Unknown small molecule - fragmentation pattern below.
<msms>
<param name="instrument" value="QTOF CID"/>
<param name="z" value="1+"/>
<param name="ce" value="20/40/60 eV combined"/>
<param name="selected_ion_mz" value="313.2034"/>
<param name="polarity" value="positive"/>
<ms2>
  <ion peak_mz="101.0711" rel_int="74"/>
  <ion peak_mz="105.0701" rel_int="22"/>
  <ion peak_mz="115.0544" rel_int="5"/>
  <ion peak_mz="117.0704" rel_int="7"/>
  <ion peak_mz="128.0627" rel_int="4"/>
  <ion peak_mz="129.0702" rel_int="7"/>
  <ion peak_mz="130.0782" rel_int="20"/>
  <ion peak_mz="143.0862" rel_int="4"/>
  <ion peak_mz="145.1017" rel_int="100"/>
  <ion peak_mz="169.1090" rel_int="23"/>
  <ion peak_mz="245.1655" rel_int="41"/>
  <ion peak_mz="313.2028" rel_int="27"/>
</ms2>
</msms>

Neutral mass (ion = [M+H]+): 313.2034 - 1.0073 = 312.1961 Da.
Q: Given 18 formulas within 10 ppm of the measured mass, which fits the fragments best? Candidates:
C15H25FN4O2 -0.1 ppm, 81%
C18H24N4O +3.6 ppm, 100%
C8H22F2N10O +4.8 ppm, 84%
C15H28N4OS -7.2 ppm, 80%
C18H24N4O (+3.6 ppm, RDBE 9) gives the best fit to the product ions.
Which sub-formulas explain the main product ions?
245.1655 C15H21N2O+, loss of C3H4N2
169.1090 C7H13N4O+, loss of C11H12
145.1017 C11H13+, loss of C7H12N4O
130.0782 C10H10+, loss of C8H15N4O
129.0702 C10H9+, loss of C8H16N4O
105.0701 C8H9+, loss of C10H16N4O
101.0711 C4H9N2O+, loss of C14H16N2
It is 3-(2,6-dimethyl-2,3-dihydro-1H-inden-1-yl)-1-[3-(1H-imidazol-1-yl)propyl]urea, C18H24N4O; SMILES string Cc1ccc2c(c1)C(NC(=O)NCCCn1ccnc1)C(C)C2.
